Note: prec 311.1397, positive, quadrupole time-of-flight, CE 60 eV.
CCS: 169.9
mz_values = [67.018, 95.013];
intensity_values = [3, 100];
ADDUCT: [M+H]+
NEUTRAL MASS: 310.1317
FORMULA: C18H18N2O3
FRAGMENTS: 95.013 C5H3O2+; 67.018 C4H3O+
GROUPS: amide, benzene ring, piperidine, furan
SMILES: Cc1cccc2nc(C3CCN(C(=O)c4ccoc4)CC3)oc12
